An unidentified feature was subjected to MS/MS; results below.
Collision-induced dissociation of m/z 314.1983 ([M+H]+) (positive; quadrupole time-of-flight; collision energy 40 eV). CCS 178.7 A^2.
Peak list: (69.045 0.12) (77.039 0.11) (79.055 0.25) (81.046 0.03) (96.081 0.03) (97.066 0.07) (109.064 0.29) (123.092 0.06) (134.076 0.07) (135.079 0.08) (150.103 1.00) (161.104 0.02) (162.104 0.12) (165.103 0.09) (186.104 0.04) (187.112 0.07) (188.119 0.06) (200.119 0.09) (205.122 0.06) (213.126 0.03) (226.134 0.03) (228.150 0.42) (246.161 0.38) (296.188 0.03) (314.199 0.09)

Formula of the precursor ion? C17H24N5O+. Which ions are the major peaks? 246.161 C14H20N3O+, 228.150 C14H18N3+, 150.103 C8H12N3+. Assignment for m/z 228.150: C14H18N3+. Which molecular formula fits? C17H23N5O. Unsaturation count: 9. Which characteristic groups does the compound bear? alcohol; aniline nitrogen; pyrazole; pyrimidine. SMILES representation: OC1CC(Cn2cccn2)CC1Nc1cc(CC2CC2)ncn1.
